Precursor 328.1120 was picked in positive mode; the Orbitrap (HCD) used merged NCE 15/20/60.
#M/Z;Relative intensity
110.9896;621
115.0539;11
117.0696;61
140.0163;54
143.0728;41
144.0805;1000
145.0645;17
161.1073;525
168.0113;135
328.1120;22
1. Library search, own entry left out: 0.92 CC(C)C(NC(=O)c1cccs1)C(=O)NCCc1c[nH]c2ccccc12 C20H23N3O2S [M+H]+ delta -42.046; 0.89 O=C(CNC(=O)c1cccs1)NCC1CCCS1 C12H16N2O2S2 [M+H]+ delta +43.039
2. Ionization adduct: [M+H]+
3. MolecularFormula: C17H17N3O2S
4. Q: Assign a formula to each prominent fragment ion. 168.0113 C7H6NO2S+; 161.1073 C10H13N2+; 144.0805 C10H10N+; 143.0728 C10H9N+; 140.0163 C6H6NOS+; 110.9896 C5H3OS+
5. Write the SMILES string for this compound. O=C(CNC(=O)c1cccs1)NCCc1c[nH]c2ccccc12
6. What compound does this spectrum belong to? N-[2-(1H-indol-3-yl)ethyl]-2-[(thiophen-2-yl)formamido]acetamide
